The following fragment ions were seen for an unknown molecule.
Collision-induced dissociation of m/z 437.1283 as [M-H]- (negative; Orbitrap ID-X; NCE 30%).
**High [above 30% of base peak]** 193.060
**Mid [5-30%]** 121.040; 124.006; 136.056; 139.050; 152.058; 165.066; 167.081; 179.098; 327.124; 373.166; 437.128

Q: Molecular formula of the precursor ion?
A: C19H22FN4O5S-
Q: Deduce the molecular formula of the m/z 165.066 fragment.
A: C8H9N2O2-
Q: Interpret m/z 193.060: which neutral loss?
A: C10H13FN2O2S
Q: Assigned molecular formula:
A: C19H23FN4O5S
Q: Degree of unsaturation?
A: 10
Q: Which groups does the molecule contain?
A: ester, amide, aniline nitrogen, sulfonamide, benzene ring, piperazine, aryl fluoride
Q: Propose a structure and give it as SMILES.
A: C1(C)=NS(=O)(=O)N(CC(=O)N2CCN(c3ccc(F)cc3)CC2)C=C1C(=O)OCC
